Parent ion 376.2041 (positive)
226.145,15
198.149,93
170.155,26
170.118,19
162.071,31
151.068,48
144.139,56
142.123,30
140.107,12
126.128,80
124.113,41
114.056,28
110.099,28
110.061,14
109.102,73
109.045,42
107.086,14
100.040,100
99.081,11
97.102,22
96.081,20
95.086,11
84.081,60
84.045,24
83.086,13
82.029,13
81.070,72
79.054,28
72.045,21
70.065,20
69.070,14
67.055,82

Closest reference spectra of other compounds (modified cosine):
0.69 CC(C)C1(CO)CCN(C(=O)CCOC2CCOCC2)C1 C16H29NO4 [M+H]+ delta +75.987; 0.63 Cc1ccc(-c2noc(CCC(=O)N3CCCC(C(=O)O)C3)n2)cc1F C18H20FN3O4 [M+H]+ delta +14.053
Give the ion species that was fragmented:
[M+H]+
Monoisotopic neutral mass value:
375.1958
Candidate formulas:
C20H26FN3O3 (+2.7 ppm), C20H26F5N (-4.6 ppm), C14H27FN7O2P (+5.4 ppm), C10H30N7O6P (-7.2 ppm); 61 CHNOPSFCl formulas within 10 ppm
Molecular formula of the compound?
C20H26FN3O3
Peak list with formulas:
198.149 C11H20NO2+; 126.128 C8H16N+; 109.102 C8H13+; 81.070 C6H9+; 67.055 C5H7+
Substructure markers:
109.045 = fluorobenzyl; 84.081 = tetrahydropyridinium (piperidine type)
Translate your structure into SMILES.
CCC1(CO)CCN(C(=O)CCc2nc(-c3ccc(F)c(C)c3)no2)CC1
Molecule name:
1-[4-ethyl-4-(hydroxymethyl)piperidin-1-yl]-3-[3-(4-fluoro-3-methylphenyl)-1,2,4-oxadiazol-5-yl]propan-1-one
MS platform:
Bruker timsTOF Pro 2
Which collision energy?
60 eV
Collision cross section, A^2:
197.2
